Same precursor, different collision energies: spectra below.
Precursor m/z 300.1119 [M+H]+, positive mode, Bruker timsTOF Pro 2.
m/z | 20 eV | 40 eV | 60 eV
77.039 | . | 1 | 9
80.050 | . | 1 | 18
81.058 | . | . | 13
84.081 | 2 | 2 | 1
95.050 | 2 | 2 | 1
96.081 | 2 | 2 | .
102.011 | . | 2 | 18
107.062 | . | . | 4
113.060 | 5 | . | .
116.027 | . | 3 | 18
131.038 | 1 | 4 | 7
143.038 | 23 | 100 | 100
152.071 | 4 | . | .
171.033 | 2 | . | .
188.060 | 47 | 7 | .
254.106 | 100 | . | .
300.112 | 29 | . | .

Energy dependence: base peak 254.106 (C12H17ClN3O+) at low CE -> 143.038 (C6H8ClN2+) at high CE.
Exercise: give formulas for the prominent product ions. 254.106 C12H17ClN3O+; 188.060 C7H11ClN3O+; 143.038 C6H8ClN2+; 81.058 C5H7N+; 80.050 C5H6N+. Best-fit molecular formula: C13H18ClN3O3. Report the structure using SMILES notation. Cc1nn(CC(=O)NC(C)(C(=O)O)C2CC2)c(C)c1Cl.
